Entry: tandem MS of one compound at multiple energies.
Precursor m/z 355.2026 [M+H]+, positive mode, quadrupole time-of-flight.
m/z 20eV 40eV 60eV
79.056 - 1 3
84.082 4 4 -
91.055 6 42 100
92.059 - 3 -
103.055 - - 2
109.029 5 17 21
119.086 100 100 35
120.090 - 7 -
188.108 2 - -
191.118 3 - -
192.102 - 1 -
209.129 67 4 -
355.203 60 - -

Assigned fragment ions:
209.129 C11H17N2O2+, 119.086 C9H11+, 109.029 C6H5O2+
Assigned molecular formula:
C21H26N2O3
Give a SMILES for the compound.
Cc1occc1C(=O)NC1CCN(C(=O)C(C)(C)c2ccccc2)CC1
